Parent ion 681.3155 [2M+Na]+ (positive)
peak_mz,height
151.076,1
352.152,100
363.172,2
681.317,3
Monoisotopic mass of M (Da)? 329.1627. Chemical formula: C19H23NO4. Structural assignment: COc1ccc(CN(C)C(=O)COc2cccc(C)c2)c(OC)c1. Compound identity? N-[(2,4-dimethoxyphenyl)methyl]-N-methyl-2-(3-methylphenoxy)acetamide. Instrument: Bruker timsTOF Pro 2. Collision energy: 20/40/60 eV combined. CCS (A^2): 267.6.
